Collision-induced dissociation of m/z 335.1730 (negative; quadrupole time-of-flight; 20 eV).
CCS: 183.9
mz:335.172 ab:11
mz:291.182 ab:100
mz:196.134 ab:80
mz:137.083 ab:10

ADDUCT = [M-H]-
NEUTRAL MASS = 336.1798
FORMULA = C16H24N4O4
FRAGMENTS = 291.182 C15H23N4O2-; 196.134 C11H18NO2-; 137.083 C6H9N4-
SMILES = Cc1nnc2n1CC(C(=O)O)N(C(=O)COC1CCCCC1C)C2
